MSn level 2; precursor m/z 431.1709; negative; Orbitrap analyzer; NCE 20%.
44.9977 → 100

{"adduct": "[M+HCOO]-", "candidate_formulas": "C22H26O6 (-0.6 ppm), C13H28FN4O6P (-0.9 ppm), C17H35ClO3S2 (+2.8 ppm), C15H23FN6O5 (+3.4 ppm); 45 CHNOPSFCl formulas within 5 ppm", "formula": "C22H26O6", "precursor_ion": "C23H27O8-", "groups": "alcohol, benzene ring", "smiles": "CCc1ccc(Cc2ccc3c(c2)C2(OC3)OC(CO)C(O)C(O)C2O)cc1", "name": "Tofogliflozin"}
